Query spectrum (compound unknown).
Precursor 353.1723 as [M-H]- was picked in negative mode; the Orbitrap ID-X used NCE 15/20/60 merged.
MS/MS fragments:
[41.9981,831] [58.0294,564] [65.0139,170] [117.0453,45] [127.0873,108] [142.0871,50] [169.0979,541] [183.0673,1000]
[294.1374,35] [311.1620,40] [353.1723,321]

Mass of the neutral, [M-H]- basis: 353.1723 + 1.0073 = 354.1796 Da
Note: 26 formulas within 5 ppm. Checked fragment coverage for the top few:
C10H26N8O4S -0.6 ppm, 99%
C17H26N2O6 +1.4 ppm, 69%
C14H27FN2O7 -1.8 ppm, 93%
C18H22N6O2 -2.4 ppm, 100%
Fragment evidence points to C18H22N6O2; deviation -2.4 ppm, 11 rings plus double bonds.
Fragment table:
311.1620 C16H19N6O-, loss of ketene (C2H2O)
294.1374 C16H16N5O-, loss of C2H5NO
117.0453 C7H5N2-, loss of C11H16N4O2
65.0139 C3HN2-, loss of C15H20N4O2
58.0294 C2H4NO-, loss of C16H17N5O
41.9981 CNO-, loss of C17H21N5O; cyanate
This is N-[(1S)-3-methyl-1-{3-[(4-phenyl-4H-1,2,4-triazol-3-yl)methyl]-1,2,4-oxadiazol-5-yl}butyl]acetamide (C18H22N6O2): CC(=O)NC(CC(C)C)c1nc(Cc2nncn2-c2ccccc2)no1
